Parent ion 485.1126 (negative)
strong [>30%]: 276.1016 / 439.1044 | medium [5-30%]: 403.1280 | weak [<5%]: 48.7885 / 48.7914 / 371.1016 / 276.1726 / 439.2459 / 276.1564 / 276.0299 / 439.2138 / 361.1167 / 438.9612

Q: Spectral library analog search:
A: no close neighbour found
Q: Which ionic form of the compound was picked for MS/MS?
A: [M+HCOO]-
Q: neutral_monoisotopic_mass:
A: 440.1139
Q: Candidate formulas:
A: C13H24N6O7S2 (-0.9 ppm), C23H21ClN2O5 (+1.1 ppm), C16H24Cl2F2N6S (+3.6 ppm), C24H22ClFN2OS (+4.2 ppm), C12H20ClF2N10O2P (-4.8 ppm); 143 CHNOPSFCl formulas within 5 ppm
Q: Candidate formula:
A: C23H21ClN2O5
Q: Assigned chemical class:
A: Harmala alkaloids
Q: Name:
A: RSL3
Q: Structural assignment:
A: COC(=O)c1ccc(C2c3[nH]c4ccccc4c3CC(C(=O)OC)N2C(=O)CCl)cc1
Q: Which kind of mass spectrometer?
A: Orbitrap ID-X
Q: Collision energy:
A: NCE 20
